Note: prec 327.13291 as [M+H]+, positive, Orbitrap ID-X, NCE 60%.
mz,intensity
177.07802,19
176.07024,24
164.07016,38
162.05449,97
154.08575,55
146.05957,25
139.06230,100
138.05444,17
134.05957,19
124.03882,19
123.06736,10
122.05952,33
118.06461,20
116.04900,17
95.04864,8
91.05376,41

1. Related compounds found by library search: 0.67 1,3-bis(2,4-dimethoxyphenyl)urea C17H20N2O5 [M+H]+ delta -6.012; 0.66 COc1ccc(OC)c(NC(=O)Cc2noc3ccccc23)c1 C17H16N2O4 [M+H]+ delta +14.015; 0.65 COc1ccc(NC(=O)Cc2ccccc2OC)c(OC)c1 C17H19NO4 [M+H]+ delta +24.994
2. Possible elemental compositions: C15H22ClF3O2 (-1.3 ppm), C9H17F3N8S (+2.3 ppm), C18H18N2O4 (-3.1 ppm); 27 CHNOPSFCl formulas within 5 ppm
3. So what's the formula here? C18H18N2O4
4. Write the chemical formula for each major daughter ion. 164.07016 C9H10NO2+, 162.05449 C9H8NO2+, 154.08575 C8H12NO2+, 139.06230 C7H9NO2+, 91.05376 C7H7+
